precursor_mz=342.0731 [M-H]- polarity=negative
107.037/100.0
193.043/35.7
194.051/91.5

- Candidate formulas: C22H11F2NO (-1.4 ppm), C10H14FN9S2 (+1.8 ppm), C14H13ClF3N5 (-2.3 ppm), C17H17N3OS2 (-2.7 ppm), C11H16F3N3O4S (-2.9 ppm); 47 CHNOPSFCl formulas within 5 ppm
- Which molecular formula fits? C17H17N3OS2
- Formula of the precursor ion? C17H16N3OS2-
- Index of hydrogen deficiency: 11
- Canonical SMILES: CCNC(=S)Nc1ccc(OCc2nc3ccccc3s2)cc1
- Instrument: Orbitrap ID-X
- Collision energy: NCE 15/20/60 merged
